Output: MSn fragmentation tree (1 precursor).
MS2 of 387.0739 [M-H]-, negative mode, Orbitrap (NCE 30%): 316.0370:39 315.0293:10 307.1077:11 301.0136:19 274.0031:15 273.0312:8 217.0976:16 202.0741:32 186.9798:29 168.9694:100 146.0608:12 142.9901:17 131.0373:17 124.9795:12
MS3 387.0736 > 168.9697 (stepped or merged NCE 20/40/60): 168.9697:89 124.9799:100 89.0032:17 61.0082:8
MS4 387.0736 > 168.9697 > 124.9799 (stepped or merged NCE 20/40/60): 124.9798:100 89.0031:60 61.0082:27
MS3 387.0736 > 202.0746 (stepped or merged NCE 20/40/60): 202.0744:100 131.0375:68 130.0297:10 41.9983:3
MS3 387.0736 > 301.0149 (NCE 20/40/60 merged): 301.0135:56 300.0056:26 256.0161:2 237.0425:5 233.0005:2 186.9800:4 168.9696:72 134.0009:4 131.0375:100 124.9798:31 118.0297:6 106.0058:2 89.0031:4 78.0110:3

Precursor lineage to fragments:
C19H16ClN2O5- -(C8H6ClO3)-> C11H10N2O2-
MolecularFormula:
C19H17ClN2O5
Chemical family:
Benzenoids > Phenols > Benzenediols
Structure, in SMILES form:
CCNC(=O)c1noc(-c2cc(Cl)c(O)cc2O)c1-c1ccc(OC)cc1
